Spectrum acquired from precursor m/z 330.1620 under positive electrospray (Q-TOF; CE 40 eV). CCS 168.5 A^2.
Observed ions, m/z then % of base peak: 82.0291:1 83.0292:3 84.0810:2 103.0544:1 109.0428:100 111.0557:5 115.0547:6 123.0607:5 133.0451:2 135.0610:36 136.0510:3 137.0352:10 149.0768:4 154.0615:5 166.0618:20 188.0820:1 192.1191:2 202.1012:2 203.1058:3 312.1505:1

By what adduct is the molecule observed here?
[M+H]+
What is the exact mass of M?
329.1540
Which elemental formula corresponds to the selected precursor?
C18H21FN3O2+
Identify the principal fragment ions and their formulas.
166.0618 C7H8N3O2+; 137.0352 C6H5N2O2+; 135.0610 C9H8F+; 115.0547 C9H7+; 111.0557 C5H7N2O+
Which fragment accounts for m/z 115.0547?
C9H7+
Proposed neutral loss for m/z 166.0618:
C11H13F
Anyone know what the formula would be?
C18H20FN3O2
What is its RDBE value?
10
Functional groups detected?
amide, methoxy, benzene ring, piperidine, pyrimidine, aryl fluoride
Can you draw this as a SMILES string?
c1(F)ccccc1CC1CCCCN1C(=O)c1ccnc(OC)n1
